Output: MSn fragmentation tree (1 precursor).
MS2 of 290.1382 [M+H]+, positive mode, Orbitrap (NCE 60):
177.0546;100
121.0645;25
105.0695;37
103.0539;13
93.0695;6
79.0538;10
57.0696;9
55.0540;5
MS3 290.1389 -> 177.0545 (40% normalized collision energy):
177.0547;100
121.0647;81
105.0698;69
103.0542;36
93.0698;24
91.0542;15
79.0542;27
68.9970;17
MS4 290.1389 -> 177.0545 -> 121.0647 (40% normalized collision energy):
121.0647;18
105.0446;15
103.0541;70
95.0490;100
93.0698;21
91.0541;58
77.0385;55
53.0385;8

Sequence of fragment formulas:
C16H20NO4+ -(C6H11NO)-> C10H9O3+ -(C2O2)-> C8H9O+
Q: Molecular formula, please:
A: C16H19NO4
Q: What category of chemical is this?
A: Phenylpropanoids and polyketides / Coumarins and derivatives
Q: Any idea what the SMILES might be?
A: Cc1cc(=O)oc2cc(OCC(=O)NCC(C)C)ccc12
